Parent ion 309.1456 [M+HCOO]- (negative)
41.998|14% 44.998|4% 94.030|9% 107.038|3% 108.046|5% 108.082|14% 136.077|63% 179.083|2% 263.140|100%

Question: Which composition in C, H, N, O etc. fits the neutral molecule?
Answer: C14H20N2O3
Question: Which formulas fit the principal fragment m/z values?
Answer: 263.140 C14H19N2O3-; 136.077 C8H10NO-; 41.998 CNO-
Question: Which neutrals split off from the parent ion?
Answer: CH2O2 (formic acid from the adduct) to 263.140
Question: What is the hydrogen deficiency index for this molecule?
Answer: 6
Question: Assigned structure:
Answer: CC(C)c1cc(C(=O)NC2(C)CCOC2)cc(=O)[nH]1
Question: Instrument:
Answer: Orbitrap ID-X, MSn scans merged into one pseudo-MS2
Question: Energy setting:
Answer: NCE 15/20/40/60 merged
